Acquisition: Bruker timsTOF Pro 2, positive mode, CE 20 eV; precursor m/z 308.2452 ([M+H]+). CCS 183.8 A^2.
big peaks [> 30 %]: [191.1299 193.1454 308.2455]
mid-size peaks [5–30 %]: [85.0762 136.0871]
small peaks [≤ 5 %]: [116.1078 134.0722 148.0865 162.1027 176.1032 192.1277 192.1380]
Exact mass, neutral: 307.2372
What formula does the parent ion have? C16H30N5O+
Which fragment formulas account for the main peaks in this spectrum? 193.1454 C10H17N4+; 191.1299 C10H15N4+; 136.0871 C7H10N3+; 134.0722 C7H8N3+; 116.1078 C6H14NO+; 85.0762 C4H9N2+
Any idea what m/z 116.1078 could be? C6H14NO+
Product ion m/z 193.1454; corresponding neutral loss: C6H13NO
Proposed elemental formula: C16H29N5O
Determine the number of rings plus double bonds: 5
Which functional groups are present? methoxy; secondary amine; tertiary amine; aniline nitrogen; piperazine; pyrimidine
Give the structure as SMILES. C1CN(c2ncc(CNC(COC)C(C)C)cn2)CCN1C
